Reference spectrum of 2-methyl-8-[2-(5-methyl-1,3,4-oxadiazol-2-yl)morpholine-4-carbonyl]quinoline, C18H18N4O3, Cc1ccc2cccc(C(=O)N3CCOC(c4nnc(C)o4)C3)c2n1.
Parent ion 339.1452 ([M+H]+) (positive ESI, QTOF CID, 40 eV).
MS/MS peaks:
115.0547 = 6
142.0654 = 17 = C10H8N+
170.0608 = 100 = C11H8NO+
